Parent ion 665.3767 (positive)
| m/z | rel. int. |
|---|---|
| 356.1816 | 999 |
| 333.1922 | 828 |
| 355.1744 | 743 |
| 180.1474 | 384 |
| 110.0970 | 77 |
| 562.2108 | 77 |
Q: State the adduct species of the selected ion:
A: [2M+H]+
Q: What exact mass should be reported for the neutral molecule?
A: 332.1848
Q: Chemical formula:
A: C17H24N4O3
Q: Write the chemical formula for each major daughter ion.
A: 333.1922 C17H25N4O3+
Q: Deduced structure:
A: O=C(CCN1C(=O)CCC1=O)Nc1cc(CC2CCCCC2)n[nH]1
Q: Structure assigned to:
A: N-[3-(cyclohexylmethyl)-1H-pyrazol-5-yl]-3-(2,5-dioxopyrrolidin-1-yl)propanamide
Q: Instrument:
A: Bruker timsTOF Pro 2
Q: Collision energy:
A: 60 eV
Q: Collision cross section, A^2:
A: 266.8
